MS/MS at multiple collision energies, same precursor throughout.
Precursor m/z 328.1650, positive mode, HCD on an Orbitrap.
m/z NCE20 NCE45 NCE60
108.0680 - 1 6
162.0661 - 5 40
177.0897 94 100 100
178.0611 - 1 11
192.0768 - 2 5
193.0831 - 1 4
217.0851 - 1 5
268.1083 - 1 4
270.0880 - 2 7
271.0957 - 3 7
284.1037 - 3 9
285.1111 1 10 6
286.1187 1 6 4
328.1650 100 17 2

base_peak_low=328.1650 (C18H22N3O3+); base_peak_high=177.0897 (C9H11N3O+)
{"adduct": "[M+H]+", "fragments": "178.0611 C8H8N3O2+, 177.0897 C9H11N3O+, 162.0661 C8H8N3O+", "formula": "C18H21N3O3", "smiles": "CCCOc1cccc(Oc2cc3c(cc2N)n(C)c(=O)n3C)c1"}
